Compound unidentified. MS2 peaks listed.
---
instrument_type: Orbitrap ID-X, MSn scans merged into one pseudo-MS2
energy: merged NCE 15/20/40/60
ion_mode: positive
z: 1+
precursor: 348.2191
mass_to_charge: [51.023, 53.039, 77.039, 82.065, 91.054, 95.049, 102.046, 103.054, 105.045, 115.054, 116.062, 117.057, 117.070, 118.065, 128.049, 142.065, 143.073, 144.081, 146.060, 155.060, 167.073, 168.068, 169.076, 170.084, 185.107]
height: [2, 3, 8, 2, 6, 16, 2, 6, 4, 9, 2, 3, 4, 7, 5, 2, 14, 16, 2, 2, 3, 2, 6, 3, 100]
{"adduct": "[M+H]+", "formula": "C21H25N5", "smiles": "Cc1nn(-c2ccccc2)c(C)c1CN1CCN(c2ccccn2)CC1", "name": "1-[(3,5-DIMETHYL-1-PHENYL-1H-PYRAZOL-4-YL)METHYL]-4-(PYRIDIN-2-YL)PIPERAZINE"}
